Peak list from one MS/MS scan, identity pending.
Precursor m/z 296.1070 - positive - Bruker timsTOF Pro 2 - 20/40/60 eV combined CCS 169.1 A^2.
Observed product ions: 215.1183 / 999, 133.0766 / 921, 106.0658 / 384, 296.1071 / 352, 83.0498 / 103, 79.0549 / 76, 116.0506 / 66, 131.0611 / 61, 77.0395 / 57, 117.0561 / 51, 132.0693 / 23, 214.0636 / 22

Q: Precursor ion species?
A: [M+H]+
Q: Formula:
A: C13H17N3O3S
Q: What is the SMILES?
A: CC1CC1C(=O)Nc1ccc2c(c1)N(S(N)(=O)=O)CC2
